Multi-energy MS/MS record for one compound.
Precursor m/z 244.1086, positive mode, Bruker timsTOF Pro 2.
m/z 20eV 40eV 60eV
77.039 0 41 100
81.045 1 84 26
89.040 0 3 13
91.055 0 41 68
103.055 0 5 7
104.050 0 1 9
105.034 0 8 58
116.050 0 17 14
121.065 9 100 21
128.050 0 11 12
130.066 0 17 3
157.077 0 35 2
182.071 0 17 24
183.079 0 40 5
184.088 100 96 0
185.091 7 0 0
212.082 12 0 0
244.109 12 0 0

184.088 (C11H10N3+) is most intense at low collision energy but is overtaken by 77.039 (C6H5+) at high collision energy.
adduct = [M+H]+
fragments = 212.082 C12H10N3O+, 184.088 C11H10N3+, 182.071 C11H8N3+, 121.065 C8H9O+, 116.050 C8H6N+, 105.034 C7H5O+, 91.055 C7H7+, 89.040 C7H5+
formula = C13H13N3O2
smiles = c1(C(OC)C(=O)Nc2cnccn2)ccccc1
